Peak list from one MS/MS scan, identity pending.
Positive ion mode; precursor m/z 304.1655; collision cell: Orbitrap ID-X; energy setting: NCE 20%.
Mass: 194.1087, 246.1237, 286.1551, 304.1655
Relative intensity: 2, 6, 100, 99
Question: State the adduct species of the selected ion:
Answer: [M+H]+
Question: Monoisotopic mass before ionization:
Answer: 303.1583
Question: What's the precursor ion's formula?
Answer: C16H22N3O3+
Question: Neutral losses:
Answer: H2O (water) to 286.1551
Question: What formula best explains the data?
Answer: C16H21N3O3
Question: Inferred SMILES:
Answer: c12ccccc1n(CC(=O)N1CCOCC1)c(C(O)CC)n2
